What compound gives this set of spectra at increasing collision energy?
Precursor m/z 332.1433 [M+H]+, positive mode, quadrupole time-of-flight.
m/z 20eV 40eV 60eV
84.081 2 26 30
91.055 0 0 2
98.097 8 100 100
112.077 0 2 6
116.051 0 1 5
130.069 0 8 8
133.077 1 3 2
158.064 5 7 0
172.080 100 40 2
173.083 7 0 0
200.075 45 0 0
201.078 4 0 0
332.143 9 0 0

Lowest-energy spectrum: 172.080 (C8H14NOS+) on top. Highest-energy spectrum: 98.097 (C6H12N+) on top.
Main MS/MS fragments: 172.080 C8H14NOS+; 98.097 C6H12N+; 84.081 C5H10N+. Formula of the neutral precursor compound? C17H21N3O2S. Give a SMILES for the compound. Cc1ccccc1-c1noc(CSCC(=O)N2CCCCC2)n1.
